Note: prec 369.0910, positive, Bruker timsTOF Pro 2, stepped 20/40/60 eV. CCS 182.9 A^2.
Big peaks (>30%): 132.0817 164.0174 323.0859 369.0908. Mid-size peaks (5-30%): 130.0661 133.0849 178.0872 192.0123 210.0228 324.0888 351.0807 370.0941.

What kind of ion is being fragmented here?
[M+H]+
State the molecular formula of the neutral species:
C19H16N2O4S
Putative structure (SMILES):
O=C(O)C1Cc2ccccc2CN1C(=O)Cc1csc(-c2ccoc2)n1
